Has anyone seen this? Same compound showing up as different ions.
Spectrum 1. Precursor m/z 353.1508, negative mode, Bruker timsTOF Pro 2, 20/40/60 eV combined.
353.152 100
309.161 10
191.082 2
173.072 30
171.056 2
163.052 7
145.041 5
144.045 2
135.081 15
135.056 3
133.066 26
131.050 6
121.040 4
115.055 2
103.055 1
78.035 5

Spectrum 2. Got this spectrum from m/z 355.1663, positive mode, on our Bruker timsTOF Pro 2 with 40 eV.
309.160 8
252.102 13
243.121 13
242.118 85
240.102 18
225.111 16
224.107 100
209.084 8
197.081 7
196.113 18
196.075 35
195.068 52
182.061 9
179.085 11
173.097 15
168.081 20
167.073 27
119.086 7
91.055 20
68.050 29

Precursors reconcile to 354.1581 from 353.1508 as [M-H]-, 354.1590 from 355.1663 as [M+H]+.
formula	C20H22N2O4
fragments	from the [M-H]- precursor, 309.161 C19H21N2O2-; 173.072 C10H9N2O-; 163.052 C8H7N2O2-; 135.081 C9H11O-; 133.066 C9H9O-
smiles	c1ccc(CCCOC2CCN(C(=O)c3ccc(C(=O)O)nc3)C2)cc1
